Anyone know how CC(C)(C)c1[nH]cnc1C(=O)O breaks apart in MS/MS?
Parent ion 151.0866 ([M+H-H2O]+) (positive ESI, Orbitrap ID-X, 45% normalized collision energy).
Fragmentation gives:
# m/z	Intensität	Zuordnung
41.038	0.05	C3H5+
57.070	0.24	C4H9+
58.065	0.07
67.029	0.09	C3H3N2+
68.013	0.14
68.037	0.05	C3H4N2+
81.057	0.06
93.044	0.32	C5H5N2+
95.024	0.23	C4H3N2O+
107.060	0.05	C6H7N2+
108.068	1.00	C6H8N2+
136.063	0.11	C7H8N2O+
